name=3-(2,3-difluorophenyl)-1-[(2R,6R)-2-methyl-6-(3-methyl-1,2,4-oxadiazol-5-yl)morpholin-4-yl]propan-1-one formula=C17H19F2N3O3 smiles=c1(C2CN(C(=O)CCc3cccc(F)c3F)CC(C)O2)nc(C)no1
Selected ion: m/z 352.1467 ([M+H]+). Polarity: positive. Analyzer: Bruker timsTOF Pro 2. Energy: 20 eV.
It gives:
100.077 (4) = C5H10NO+ | 141.052 (17) = C8H7F2+ | 169.047 (6) = C9H7F2O+ | 184.109 (100) = C8H14N3O2+ | 226.105 (9) = C12H14F2NO+ | 268.115 (4) = C14H16F2NO2+ | 352.147 (98) = C17H20F2N3O3+
CCS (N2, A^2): 167.3
